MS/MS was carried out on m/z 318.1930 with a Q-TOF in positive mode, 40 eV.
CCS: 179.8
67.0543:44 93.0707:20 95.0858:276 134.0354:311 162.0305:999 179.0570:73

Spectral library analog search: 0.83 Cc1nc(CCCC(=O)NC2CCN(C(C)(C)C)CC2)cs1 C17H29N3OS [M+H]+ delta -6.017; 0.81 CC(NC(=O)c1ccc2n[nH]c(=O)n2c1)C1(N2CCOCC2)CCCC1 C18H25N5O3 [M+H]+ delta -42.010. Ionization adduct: [M+H]+. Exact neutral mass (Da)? 317.1852. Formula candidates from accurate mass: C11H26F3N5S (-1.2 ppm), C16H23N5O2 (+1.7 ppm), C13H24FN5O3 (-1.9 ppm), C14H28N3O3P (-3.5 ppm), C11H24ClN9 (+4.4 ppm); 15 CHNOPSFCl formulas within 10 ppm. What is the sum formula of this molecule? C16H23N5O2. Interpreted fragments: 162.0305 C7H4N3O2+, 134.0354 C6H4N3O+, 95.0858 C7H11+. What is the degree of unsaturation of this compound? 8. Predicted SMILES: CN(C)C1(CNC(=O)c2ccc3[nH]c(=O)[nH]c3n2)CCCCC1.
